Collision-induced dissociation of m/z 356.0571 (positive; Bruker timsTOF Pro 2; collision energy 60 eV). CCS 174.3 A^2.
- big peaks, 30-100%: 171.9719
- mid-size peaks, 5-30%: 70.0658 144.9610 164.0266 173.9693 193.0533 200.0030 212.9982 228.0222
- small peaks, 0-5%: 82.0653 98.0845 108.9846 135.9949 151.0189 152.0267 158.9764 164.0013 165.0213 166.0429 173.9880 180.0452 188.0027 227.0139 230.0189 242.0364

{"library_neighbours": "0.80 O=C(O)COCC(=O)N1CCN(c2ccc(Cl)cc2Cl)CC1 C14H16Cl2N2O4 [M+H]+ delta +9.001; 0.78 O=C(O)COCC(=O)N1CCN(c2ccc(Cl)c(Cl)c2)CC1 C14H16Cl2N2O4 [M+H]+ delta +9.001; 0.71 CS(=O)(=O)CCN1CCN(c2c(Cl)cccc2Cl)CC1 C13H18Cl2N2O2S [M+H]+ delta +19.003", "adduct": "[M+H]+", "formula": "C15H15Cl2N3O3", "precursor_ion": "C15H16Cl2N3O3+", "fragments": "200.0030 C9H8Cl2N+, 171.9719 C7H4Cl2N+, 144.9610 C6H3Cl2+", "rdbe": "9", "smiles": "O=C(O)c1coc(CN2CCN(c3ccc(Cl)cc3Cl)CC2)n1", "name": "2-{[4-(2,4-dichlorophenyl)piperazin-1-yl]methyl}-1,3-oxazole-4-carboxylic acid"}
